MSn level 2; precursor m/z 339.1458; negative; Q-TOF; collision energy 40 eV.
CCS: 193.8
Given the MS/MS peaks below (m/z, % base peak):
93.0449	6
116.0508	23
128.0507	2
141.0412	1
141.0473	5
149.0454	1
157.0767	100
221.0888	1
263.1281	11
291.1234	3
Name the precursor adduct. [M+HCOO]-
Give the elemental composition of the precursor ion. C18H19N4O3-
Which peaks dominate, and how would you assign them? 263.1281 C16H15N4-; 157.0767 C10H9N2-; 141.0473 C9H5N2-; 93.0449 C5H5N2-
What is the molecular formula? C17H18N4O
Substructures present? alcohol, aniline nitrogen, benzene ring, pyridine, pyrazole
Give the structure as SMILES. Cc1nn(-c2ccccc2)cc1CNc1cnccc1CO
Best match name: (3-{[(3-methyl-1-phenyl-1H-pyrazol-4-yl)methyl]amino}pyridin-4-yl)methanol
